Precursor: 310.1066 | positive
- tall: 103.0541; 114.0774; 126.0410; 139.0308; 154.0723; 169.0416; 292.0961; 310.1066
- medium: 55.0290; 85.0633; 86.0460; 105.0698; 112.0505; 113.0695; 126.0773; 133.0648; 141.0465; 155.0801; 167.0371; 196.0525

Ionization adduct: [M+H]+
Candidate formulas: C13H16ClN5O2 (+0.2 ppm), C10H16F5NO4 (-2.0 ppm), C18H15NO4 (-2.5 ppm); 24 CHNOPSFCl formulas within 5 ppm
Which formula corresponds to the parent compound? C13H16ClN5O2
Major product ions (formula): 292.0961 C13H15ClN5O+; 169.0416 C9H10ClO+; 154.0723 C5H8N5O+; 139.0308 C8H8Cl+; 126.0410 C3H4N5O+; 114.0774 C3H8N5+; 105.0698 C8H9+; 103.0541 C8H7+
What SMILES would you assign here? CCn1nnc(NC(=O)COc2cc(C)c(Cl)c(C)c2)n1
Instrument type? Orbitrap ID-X
Collision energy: merged NCE 20/30/60
